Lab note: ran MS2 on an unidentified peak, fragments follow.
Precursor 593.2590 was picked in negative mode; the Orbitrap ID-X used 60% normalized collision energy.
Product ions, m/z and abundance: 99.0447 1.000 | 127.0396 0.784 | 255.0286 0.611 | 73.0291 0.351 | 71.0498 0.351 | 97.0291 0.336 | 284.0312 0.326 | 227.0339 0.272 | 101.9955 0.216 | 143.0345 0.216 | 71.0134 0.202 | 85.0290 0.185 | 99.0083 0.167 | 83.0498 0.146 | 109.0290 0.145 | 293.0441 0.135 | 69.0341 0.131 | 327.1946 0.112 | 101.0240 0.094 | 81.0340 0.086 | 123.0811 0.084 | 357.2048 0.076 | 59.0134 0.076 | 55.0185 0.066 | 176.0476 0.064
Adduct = [M+HCOO]-
Formula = C29H40O10
Class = Steroid lactones
Smiles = CC1CC(O)C2(O)OC3CC4(C=O)C(CCC5C4CCC4(C)C(O)(C6=CC(=O)OC6)CCC54O)CC3OC2O1
